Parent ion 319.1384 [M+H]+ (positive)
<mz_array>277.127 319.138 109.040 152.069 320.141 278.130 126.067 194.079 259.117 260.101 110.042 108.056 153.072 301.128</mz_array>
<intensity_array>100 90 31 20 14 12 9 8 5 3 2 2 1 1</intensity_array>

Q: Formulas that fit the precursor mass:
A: C14H21F2N2O2P (+0.8 ppm), C9H23ClN4O6 (+1.6 ppm), C13H17F3N4O2 (+2.4 ppm), C11H14N10O2 (+3.2 ppm), C12H21F3O6 (+6.6 ppm); 44 CHNOPSFCl formulas within 10 ppm
Q: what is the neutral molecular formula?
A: C13H17F3N4O2
Q: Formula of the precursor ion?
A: C13H18F3N4O2+
Q: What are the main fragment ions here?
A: 277.127 C11H16F3N4O+, 194.079 C8H11F3NO+, 152.069 C6H9F3N+, 126.067 C5H8N3O+, 109.040 C5H5N2O+
Q: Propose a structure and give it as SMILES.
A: CC(=O)N1CC(NC(=O)c2cn(C)cn2)CCC1C(F)(F)F
Q: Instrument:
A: Bruker timsTOF Pro 2
Q: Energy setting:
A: 20 eV
Q: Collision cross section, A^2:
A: 165.7
